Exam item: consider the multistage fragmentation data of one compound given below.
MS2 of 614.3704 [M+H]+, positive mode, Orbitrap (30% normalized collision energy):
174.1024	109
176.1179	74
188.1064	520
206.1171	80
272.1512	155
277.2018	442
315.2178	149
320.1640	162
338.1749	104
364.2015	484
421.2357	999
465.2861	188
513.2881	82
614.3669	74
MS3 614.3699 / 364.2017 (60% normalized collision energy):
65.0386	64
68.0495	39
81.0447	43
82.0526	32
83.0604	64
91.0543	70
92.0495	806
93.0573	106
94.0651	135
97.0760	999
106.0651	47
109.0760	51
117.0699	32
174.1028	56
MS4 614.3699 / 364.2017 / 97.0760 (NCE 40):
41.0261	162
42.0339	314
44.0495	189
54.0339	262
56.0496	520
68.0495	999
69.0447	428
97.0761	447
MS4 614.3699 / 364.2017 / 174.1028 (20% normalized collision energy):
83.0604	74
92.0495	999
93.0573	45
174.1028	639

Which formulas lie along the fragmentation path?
C36H48N5O4+, minus C14H22N2O2 gives C22H26N3O2+, minus C17H17NO2 gives C5H9N2+
C36H48N5O4+, minus C14H22N2O2 gives C22H26N3O2+, minus C12H14O2 gives C10H12N3+
Question: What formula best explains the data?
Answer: C36H47N5O4
Question: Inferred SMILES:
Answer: CC(C)(C)NC(=O)C1CN(Cc2cccnc2)CCN1CC(O)CC(Cc1ccccc1)C(=O)NC1c2ccccc2CC1O
Question: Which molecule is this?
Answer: indinavir
